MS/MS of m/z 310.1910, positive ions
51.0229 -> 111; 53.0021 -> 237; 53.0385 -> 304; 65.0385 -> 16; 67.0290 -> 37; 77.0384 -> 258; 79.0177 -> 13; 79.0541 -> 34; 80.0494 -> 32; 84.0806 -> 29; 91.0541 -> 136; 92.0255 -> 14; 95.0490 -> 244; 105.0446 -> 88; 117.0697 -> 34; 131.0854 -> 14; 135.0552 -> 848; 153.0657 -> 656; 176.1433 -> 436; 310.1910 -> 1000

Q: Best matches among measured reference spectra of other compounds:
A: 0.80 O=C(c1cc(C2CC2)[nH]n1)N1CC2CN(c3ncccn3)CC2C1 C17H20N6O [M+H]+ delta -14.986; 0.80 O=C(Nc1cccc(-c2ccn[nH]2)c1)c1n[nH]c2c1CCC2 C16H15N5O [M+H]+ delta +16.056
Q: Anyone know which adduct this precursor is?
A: [M+H]+
Q: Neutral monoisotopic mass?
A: 309.1841
Q: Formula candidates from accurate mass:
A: C9H21F2N9O (0.0 ppm), C11H27N5O3S (+0.8 ppm), C19H23N3O (-1.3 ppm), C12H20FN9 (+3.7 ppm), C16H24FN3O2 (-5.0 ppm); 7 CHNOPSFCl formulas within 5 ppm
Q: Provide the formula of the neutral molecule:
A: C19H23N3O
Q: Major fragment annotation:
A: 176.1433 C12H18N+; 135.0552 C7H7N2O+; 53.0385 C4H5+
Q: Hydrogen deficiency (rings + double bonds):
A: 10
Q: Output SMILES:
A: O=C(c1cc(C2CC2)[nH]n1)N1CCC(Cc2ccccc2)CC1
Q: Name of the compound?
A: 4-BENZYL-1-(3-CYCLOPROPYL-1H-PYRAZOLE-5-CARBONYL)PIPERIDINE
Q: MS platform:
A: Orbitrap ID-X, MSn scans merged into one pseudo-MS2
Q: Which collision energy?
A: NCE 20/40/45/60 merged
